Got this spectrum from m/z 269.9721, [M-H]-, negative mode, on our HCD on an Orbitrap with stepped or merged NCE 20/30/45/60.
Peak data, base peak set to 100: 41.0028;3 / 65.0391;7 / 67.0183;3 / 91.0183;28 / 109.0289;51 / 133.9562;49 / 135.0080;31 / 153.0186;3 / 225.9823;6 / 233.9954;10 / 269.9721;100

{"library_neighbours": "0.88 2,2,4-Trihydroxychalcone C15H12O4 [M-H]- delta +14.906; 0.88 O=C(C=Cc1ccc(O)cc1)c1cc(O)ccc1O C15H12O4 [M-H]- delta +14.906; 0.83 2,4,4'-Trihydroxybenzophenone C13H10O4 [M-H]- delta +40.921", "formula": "C11H7Cl2NO3", "neutral_losses": "ClH (hydrogen chloride) to 233.9954", "class": "Organic oxygen compounds > Organooxygen compounds", "np_class": "Alkaloids; Proline alkaloids; Pyrrole alkaloids", "smiles": "O=C(c1cc(Cl)c(Cl)[nH]1)c1c(O)cccc1O", "name": "Pyoluteorin"}
